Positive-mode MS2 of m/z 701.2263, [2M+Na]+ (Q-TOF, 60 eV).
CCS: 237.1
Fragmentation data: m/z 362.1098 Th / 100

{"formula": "C16H16F3N3O2"}
